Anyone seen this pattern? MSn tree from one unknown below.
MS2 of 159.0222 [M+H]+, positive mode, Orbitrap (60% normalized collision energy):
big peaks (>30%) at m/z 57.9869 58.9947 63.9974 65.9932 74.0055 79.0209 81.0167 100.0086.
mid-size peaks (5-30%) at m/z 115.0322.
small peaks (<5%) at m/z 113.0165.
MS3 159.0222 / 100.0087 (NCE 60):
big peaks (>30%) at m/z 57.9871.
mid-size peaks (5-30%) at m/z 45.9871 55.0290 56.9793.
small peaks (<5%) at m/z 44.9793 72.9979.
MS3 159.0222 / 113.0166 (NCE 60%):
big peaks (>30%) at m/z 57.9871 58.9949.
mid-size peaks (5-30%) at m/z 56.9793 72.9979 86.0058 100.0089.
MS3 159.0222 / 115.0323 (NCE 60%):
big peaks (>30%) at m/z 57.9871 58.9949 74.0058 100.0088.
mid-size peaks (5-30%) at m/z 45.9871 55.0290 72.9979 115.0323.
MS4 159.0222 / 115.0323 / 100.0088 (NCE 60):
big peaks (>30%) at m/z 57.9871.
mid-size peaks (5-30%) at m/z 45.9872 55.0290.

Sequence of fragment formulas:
C5H7N2O2S+, minus C2H3O2 gives C3H4N2S+
C5H7N2O2S+, minus CH2O2 gives C4H5N2S+
C5H7N2O2S+, minus CO2 gives C4H7N2S+, minus CH3 gives C3H4N2S+
formula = C5H6N2O2S
smiles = CNc1ncc(C(=O)O)s1
